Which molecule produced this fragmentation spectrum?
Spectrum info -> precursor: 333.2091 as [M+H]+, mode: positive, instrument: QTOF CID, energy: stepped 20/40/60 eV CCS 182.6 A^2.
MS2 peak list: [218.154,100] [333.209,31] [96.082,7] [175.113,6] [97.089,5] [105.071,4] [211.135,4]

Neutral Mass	332.2012
Precursor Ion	C18H26FN4O+
Formula	C18H25FN4O
Groups	tertiary amine; benzene ring; piperidine
Smiles	Cc1cccc(C)c1OC1CCN(Cc2ncnn2CCF)CC1
